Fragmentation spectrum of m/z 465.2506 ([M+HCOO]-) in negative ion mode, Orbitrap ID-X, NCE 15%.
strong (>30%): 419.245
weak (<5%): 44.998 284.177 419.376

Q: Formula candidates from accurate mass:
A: C25H32N4O2 (-0.3 ppm), C17H34ClFN8O (-1.0 ppm), C12H31F3N10O3 (-2.1 ppm), C18H29FN10O (+3.4 ppm), C18H37FN6S2 (+4.5 ppm); 30 CHNOPSFCl formulas within 5 ppm
Q: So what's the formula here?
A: C25H32N4O2
Q: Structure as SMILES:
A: c1cccc2[nH]cc(CCNC(=O)CC3CCN(C(=O)c4[nH]c(C)c(C)c4C)CC3)c12
